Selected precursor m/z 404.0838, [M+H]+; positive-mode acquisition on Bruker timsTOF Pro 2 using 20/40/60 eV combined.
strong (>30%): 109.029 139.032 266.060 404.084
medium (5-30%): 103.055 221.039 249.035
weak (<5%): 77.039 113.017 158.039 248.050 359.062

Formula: C19H18ClN3O3S
Smiles: Cc1occc1C(=O)Nc1nc(CC(=O)NC(C)c2cccc(Cl)c2)cs1
